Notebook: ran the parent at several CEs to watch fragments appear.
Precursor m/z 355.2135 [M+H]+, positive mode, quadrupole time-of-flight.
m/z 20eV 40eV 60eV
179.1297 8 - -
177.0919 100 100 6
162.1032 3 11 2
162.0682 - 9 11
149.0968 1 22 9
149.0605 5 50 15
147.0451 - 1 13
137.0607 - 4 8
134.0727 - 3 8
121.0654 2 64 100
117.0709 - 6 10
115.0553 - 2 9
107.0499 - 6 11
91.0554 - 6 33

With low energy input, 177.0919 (C11H13O2+) is the prominent product ion; with high energy input, 121.0654 (C8H9O+) is.
Question: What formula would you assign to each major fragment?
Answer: 177.0919 C11H13O2+, 162.1032 C9H12N3+, 149.0968 C10H13O+, 149.0605 C9H9O2+, 147.0451 C9H7O2+, 121.0654 C8H9O+, 107.0499 C7H7O+, 91.0554 C7H7+
Question: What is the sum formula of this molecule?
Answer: C20H26N4O2
Question: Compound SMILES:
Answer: COc1ccc2c(c1)C(NC1CCN(c3ncccn3)CC1)CCCO2
Question: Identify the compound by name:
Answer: N-(7-methoxy-2,3,4,5-tetrahydro-1-benzoxepin-5-yl)-1-(pyrimidin-2-yl)piperidin-4-amine
